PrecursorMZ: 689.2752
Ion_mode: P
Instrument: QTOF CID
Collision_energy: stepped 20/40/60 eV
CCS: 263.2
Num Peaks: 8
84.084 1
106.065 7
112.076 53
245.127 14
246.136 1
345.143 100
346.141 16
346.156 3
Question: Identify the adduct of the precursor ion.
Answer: [2M+H]+
Question: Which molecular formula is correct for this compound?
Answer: C16H19F3N2O3
Question: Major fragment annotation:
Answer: 112.076 C6H10NO+; 106.065 C7H8N+
Question: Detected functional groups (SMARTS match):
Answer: amide; lactam; benzene ring; trifluoromethyl
Question: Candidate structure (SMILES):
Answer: CN1C(=O)CCCC1C(=O)Nc1ccc(COCC(F)(F)F)cc1
